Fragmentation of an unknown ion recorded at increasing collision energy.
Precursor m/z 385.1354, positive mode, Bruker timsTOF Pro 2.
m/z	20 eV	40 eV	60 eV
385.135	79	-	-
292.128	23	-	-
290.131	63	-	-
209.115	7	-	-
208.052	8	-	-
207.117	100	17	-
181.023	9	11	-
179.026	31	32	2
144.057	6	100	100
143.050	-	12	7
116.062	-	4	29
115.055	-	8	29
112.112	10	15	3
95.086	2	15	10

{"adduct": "[M+H]+", "fragments": "290.131 C17H21ClNO+; 179.026 C10H8ClO+; 143.050 C10H7O+; 116.062 C9H8+; 115.055 C9H7+; 112.112 C7H14N+; 95.086 C7H11+", "formula": "C18H25ClN2O3S", "smiles": "CS(=O)(=O)NC1CCCCC1CNC(=O)C1CC1c1ccc(Cl)cc1"}
